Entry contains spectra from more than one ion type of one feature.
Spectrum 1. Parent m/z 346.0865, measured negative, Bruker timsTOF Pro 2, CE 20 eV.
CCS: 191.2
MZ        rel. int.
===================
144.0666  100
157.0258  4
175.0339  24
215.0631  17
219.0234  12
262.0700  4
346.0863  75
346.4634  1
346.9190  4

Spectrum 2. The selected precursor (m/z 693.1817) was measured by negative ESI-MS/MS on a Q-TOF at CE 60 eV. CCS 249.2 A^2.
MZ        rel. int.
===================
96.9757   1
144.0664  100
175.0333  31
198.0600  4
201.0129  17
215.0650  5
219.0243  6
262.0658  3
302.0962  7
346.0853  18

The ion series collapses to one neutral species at 347.0938 from 346.0865 as [M-H]-; 347.0945 from 693.1817 as [2M-H]-.
1. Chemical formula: C16H17N3O4S
2. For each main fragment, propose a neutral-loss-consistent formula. from the [2M-H]- precursor, 201.0129 C10H5N2OS-; 175.0333 C9H7N2S-; 144.0664 C6H10NO3-
3. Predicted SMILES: O=C(O)CC1CN(C(=O)Cc2csc(-c3cccnc3)n2)CCO1
4. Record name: 2-(4-{2-[2-(pyridin-3-yl)-1,3-thiazol-4-yl]acetyl}morpholin-2-yl)acetic acid
